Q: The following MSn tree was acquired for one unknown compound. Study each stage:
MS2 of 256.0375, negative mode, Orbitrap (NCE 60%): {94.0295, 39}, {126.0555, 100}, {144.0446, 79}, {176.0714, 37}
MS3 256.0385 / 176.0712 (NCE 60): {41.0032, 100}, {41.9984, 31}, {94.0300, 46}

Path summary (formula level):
C11H11ClNO4-, minus CHClO2 gives C10H10NO2-
In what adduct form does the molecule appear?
[M-H]-
Composition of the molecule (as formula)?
C11H12ClNO4
Q: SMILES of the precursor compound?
N(C(=O)C(C)OC)c1ccc(Cl)c(C(=O)O)c1
